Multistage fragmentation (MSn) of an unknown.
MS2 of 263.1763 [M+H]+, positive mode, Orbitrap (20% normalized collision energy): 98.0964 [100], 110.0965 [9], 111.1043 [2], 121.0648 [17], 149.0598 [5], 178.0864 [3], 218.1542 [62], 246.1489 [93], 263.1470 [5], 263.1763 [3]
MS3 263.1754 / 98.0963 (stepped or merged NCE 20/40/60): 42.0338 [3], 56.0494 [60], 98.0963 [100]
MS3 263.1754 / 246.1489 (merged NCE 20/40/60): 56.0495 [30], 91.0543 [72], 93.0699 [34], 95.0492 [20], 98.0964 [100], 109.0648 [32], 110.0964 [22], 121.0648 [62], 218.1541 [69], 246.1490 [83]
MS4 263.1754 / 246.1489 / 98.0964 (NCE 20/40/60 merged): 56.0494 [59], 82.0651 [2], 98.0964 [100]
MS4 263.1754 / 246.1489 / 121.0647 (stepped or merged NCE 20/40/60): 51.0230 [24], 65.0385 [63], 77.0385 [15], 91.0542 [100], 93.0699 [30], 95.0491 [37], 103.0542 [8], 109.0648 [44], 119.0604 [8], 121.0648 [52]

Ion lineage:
C15H23N2O2+, minus C9H11NO2 gives C6H12N+
C15H23N2O2+, minus H3N gives C15H20NO2+, minus C9H8O2 gives C6H12N+
C15H23N2O2+, minus H3N gives C15H20NO2+, minus C7H11NO gives C8H9O+
Q: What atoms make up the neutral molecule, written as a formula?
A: C15H22N2O2
Q: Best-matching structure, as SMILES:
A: CC1CCN(C(=O)COc2cccc(CN)c2)CC1
